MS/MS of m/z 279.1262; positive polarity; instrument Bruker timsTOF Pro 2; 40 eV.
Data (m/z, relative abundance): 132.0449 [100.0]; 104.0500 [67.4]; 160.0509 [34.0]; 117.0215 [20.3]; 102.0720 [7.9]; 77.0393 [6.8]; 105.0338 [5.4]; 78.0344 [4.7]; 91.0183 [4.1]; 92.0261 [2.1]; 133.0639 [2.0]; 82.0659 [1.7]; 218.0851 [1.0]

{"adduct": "[M+H]+", "formula": "C13H15FN4O2", "groups": "amide, alcohol, benzene ring, pyrrolidine", "smiles": "Cn1nnc2cc(C(=O)N3CC(F)CC3CO)ccc21", "name": "[(2S,4S)-4-fluoro-1-(1-methyl-1H-1,2,3-benzotriazole-5-carbonyl)pyrrolidin-2-yl]methanol"}
